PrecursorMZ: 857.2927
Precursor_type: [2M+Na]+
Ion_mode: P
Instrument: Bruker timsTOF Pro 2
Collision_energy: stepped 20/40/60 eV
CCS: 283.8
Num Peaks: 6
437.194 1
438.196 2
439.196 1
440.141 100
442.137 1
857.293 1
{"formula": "C24H23N3O2S"}
